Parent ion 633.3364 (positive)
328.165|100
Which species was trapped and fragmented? [2M+Na]+
Empirical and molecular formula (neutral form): C16H23N3O3
In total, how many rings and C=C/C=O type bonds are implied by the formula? 7
Which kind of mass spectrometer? Bruker timsTOF Pro 2
CE: 20/40/60 eV combined
Collision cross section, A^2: 263.9
